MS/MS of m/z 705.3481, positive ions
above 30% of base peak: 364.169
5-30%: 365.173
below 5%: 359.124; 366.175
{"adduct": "[2M+Na]+", "formula": "C21H24FNO2", "instrument": "Bruker timsTOF Pro 2", "collision_energy": "20 eV", "ccs": "260.2"}
